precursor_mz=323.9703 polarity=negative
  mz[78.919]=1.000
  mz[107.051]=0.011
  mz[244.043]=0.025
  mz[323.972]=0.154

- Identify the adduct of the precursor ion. [M-H]-
- Predicted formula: C13H12BrNO2S
- So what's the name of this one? 5-bromo-N-[(3-hydroxyphenyl)methyl]-N-methylthiophene-3-carboxamide
- Molecular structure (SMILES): CN(Cc1cccc(O)c1)C(=O)c1csc(Br)c1
- Which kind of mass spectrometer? Bruker timsTOF Pro 2
- Which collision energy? stepped 20/40/60 eV
- CCS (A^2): 170.0
